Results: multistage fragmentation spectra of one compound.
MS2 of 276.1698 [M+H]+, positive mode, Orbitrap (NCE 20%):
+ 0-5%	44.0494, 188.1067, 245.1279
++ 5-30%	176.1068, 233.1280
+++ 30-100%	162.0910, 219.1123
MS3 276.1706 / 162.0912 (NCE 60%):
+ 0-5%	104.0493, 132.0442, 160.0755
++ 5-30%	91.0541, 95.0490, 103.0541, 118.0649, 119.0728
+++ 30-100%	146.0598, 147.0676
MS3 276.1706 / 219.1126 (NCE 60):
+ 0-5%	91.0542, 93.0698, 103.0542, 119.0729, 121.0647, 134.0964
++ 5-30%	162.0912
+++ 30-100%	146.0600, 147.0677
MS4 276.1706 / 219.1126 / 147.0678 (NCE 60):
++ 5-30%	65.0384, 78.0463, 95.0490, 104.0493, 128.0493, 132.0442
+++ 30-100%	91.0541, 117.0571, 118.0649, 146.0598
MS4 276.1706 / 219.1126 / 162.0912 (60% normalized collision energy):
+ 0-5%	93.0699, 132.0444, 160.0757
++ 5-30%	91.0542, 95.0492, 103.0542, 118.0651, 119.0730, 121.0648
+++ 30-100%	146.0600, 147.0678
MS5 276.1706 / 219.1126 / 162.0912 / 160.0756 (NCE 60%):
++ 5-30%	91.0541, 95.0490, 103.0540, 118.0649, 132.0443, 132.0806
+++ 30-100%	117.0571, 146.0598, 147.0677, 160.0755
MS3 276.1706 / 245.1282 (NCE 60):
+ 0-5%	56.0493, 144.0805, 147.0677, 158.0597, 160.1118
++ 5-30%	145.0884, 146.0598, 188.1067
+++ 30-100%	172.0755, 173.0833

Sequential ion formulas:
C15H22N3O2+, minus C5H10N2O gives C10H12NO+
C15H22N3O2+, minus C3H7N gives C12H15N2O2+, minus C3H6NO gives C9H9NO+
C15H22N3O2+, minus C3H7N gives C12H15N2O2+, minus C2H3NO gives C10H12NO+, minus H2 gives C10H10NO+
C15H22N3O2+, minus CH5N gives C14H17N2O2+
formula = C15H21N3O2
class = Organoheterocyclic compounds > Indoles and derivatives > Pyrroloindoles
np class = Alkaloids > Tryptophan alkaloids > Pyrroloindole alkaloids
name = physostigmine
smiles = CNC(=O)Oc1ccc2c(c1)C1(C)CCN(C)C1N2C
